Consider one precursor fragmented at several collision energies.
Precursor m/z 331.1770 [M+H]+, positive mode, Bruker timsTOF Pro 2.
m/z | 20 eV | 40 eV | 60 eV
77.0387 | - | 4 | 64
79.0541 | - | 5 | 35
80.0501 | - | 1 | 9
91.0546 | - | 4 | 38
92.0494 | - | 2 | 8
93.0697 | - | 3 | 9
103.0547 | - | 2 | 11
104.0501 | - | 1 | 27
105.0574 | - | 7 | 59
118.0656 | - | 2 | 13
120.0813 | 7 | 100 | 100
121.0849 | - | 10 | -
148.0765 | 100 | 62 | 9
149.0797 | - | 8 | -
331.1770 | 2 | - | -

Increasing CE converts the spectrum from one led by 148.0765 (C9H10NO+) to one led by 120.0813 (C8H10N+).
{"fragments": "148.0765 C9H10NO+, 120.0813 C8H10N+, 118.0656 C8H8N+, 105.0574 C7H7N+, 104.0501 C7H6N+, 103.0547 C8H7+, 91.0546 C7H7+, 79.0541 C6H7+", "formula": "C17H22N4O3", "name": "3-(dimethylamino)-N-[4-(3-methyl-1,2,4-oxadiazol-5-yl)oxan-4-yl]benzamide", "smiles": "Cc1noc(C2(NC(=O)c3cccc(N(C)C)c3)CCOCC2)n1"}
